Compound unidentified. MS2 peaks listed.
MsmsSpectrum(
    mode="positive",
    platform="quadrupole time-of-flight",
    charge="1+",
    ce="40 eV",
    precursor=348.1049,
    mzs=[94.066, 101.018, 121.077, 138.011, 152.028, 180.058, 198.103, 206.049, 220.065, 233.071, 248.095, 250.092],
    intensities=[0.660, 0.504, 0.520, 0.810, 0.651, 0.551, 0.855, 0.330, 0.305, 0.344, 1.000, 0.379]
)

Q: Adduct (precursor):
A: [M+H]+
Q: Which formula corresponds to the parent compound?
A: C16H18ClN5S
Q: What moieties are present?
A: aniline nitrogen, benzene ring, pyrazole, aryl chloride
Q: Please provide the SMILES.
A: Cc1nnc(CNc2cnn(-c3ccccc3Cl)c2C(C)C)s1
